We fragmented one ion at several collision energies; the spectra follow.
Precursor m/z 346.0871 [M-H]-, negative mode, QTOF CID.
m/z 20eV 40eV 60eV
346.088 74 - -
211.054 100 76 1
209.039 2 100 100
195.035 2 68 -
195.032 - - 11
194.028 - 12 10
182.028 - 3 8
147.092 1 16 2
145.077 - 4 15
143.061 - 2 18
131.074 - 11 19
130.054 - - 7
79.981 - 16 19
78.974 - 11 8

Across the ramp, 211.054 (C9H11N2O2S-) is the base peak at the low end and 209.039 (C9H9N2O2S-) at the high end.
Q: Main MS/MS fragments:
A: 211.054 C9H11N2O2S-, 209.039 C9H9N2O2S-, 195.035 C9H9NO2S-, 194.028 C9H8NO2S-, 147.092 C9H11N2-, 145.077 C9H9N2-, 143.061 C9H7N2-, 79.981 H2NO2S-
Q: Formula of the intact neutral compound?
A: C16H17N3O4S
Q: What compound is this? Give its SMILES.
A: NS(=O)(=O)c1ccc2c(c1)N(Cc1ccccc1[N+](=O)[O-])CCC2
